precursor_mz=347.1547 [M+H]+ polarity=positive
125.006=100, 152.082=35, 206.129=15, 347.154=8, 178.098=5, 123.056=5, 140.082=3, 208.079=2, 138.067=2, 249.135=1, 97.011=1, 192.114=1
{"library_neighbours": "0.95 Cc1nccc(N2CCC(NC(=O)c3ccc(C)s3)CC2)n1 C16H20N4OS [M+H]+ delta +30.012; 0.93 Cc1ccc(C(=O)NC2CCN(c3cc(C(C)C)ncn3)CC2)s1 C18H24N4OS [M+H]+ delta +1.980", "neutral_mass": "346.1463", "candidate_formulas": "C17H22N4O2S (+3.1 ppm), C16H24ClF5 (-3.6 ppm), C12H28FN2O4PS (-5.0 ppm), C18H23N2O3P (+8.1 ppm); 67 CHNOPSFCl formulas within 10 ppm", "formula": "C17H22N4O2S", "groups": "amide, methoxy, piperidine, thiophene, pyrimidine", "smiles": "COc1nc(C)cc(N2CCC(NC(=O)c3ccc(C)s3)CC2)n1", "name": "N-[1-(2-methoxy-6-methylpyrimidin-4-yl)piperidin-4-yl]-5-methylthiophene-2-carboxamide", "instrument": "Bruker timsTOF Pro 2", "collision_energy": "40 eV", "ccs": "188.9"}
